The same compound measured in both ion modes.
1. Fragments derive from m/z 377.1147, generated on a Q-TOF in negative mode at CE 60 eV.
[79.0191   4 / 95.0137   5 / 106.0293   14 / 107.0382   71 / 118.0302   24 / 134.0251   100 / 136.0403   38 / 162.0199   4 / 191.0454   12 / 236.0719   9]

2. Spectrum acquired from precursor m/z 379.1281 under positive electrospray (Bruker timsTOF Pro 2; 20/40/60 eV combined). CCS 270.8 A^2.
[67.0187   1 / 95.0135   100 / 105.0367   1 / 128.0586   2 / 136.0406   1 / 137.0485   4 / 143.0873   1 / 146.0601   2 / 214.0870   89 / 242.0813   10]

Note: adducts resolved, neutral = 378.1220 from 377.1147 as [M-H]-; 378.1208 from 379.1281 as [M+H]+.
What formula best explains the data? C21H18N2O5. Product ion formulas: from the [M+H]+ precursor, 242.0813 C14H12NO3+, 214.0870 C13H12NO2+, 137.0485 C7H7NO2+, 95.0135 C5H3O2+. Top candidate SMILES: O=C(NC(Cc1ccccc1)C(=O)Nc1ccc2c(c1)OCO2)c1ccco1. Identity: N-(1,3-dioxaindan-5-yl)-2-[(furan-2-yl)formamido]-3-phenylpropanamide.
